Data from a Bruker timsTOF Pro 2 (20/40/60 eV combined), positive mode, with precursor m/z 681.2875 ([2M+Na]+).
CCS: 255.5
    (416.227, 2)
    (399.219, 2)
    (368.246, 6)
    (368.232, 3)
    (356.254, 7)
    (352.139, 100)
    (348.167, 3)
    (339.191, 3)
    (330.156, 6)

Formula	C16H19N5O3
Rdbe	10
